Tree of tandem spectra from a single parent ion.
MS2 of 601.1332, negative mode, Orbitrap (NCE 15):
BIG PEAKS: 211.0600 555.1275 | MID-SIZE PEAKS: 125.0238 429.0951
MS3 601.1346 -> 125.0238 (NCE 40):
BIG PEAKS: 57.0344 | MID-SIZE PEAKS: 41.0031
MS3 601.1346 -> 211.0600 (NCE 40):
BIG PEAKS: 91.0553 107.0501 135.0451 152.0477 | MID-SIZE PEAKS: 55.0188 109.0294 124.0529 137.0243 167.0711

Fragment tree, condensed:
C32H25O12- -(C26H20O9)-> C6H5O3-
Which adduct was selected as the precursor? [M+HCOO]-. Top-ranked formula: C31H24O10. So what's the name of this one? Sikokianin C. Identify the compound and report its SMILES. COc1ccc(C2Oc3cc(O)cc(O)c3C(=O)C2C2C(=O)c3c(O)cc(O)cc3OC2c2ccc(O)cc2)cc1.
